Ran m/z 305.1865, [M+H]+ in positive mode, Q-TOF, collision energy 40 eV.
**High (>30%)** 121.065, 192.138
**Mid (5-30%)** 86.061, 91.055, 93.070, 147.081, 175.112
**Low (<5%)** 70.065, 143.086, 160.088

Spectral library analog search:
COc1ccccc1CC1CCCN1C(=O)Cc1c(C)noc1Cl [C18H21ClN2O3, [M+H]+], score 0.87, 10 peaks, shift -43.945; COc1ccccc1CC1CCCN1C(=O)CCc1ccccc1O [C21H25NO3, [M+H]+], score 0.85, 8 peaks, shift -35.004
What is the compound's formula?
C17H24N2O3
Diagnostic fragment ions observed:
91.055 = benzyl/tropylium, 70.065 = pyrrolinium (proline/pyrrolidine immonium)
Annotated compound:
N-(1-{2-[(2-methoxyphenyl)methyl]pyrrolidin-1-yl}-1-oxopropan-2-yl)acetamide
Annotated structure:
CC(=O)NC(C)C(=O)N1CCCC1Cc1ccccc1OC
